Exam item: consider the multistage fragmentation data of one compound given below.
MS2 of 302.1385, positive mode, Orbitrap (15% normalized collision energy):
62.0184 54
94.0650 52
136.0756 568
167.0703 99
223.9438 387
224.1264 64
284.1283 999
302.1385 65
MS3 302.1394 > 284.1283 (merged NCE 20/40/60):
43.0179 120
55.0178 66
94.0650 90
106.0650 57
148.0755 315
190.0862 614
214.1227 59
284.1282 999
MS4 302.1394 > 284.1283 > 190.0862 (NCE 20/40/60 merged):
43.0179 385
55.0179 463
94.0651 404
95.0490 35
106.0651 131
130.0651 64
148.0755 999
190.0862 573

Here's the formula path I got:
C17H20NO4+ -(H2O)-> C17H18NO3+ -(C6H6O)-> C11H12NO2+
ADDUCT	[M+H]+
FORMULA	C17H19NO4
SMILES	CC(=O)c1cccc(NC(=O)C2C3CCC(C3)C2C(=O)O)c1
